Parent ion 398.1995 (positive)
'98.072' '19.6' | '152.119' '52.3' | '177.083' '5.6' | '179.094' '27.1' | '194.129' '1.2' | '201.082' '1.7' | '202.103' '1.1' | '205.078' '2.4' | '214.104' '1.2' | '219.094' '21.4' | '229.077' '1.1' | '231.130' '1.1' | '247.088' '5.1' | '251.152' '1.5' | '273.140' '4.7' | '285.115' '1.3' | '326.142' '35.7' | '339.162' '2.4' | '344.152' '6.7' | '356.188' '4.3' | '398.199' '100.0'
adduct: [M+H]+
formula: C21H24FN5O2
precursor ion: C21H25FN5O2+
fragments: 344.152 C17H19FN5O2+, 326.142 C17H17FN5O+, 219.094 C12H12FN2O+, 177.083 C10H10FN2+, 98.072 C4H8N3+
smiles: CC(=O)NC(Cc1c[nH]c2cc(F)ccc12)C(=O)Nc1c(C)cnn1CC1CC1
instrument: Bruker timsTOF Pro 2
collision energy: 20 eV
ccs: 192.6
